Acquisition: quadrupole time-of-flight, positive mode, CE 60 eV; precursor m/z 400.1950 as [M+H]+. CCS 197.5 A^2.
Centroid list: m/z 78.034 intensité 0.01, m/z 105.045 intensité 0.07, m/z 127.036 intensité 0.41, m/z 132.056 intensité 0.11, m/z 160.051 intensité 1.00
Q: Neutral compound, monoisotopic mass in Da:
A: 399.1871
Q: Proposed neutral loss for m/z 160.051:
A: C13H18F2N2
Q: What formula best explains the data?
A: C21H23F2N5O
Q: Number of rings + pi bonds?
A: 12
Q: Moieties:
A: amide, tertiary amine, benzene ring, piperazine, pyrazole, pyrimidine, aryl fluoride
Q: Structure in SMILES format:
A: CCC(c1ccc(F)cc1F)N1CCN(C(=O)c2cnn3ccc(C)nc23)CC1
Q: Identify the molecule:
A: 1-[1-(2,4-difluorophenyl)propyl]-4-{5-methylpyrazolo[1,5-a]pyrimidine-3-carbonyl}piperazine
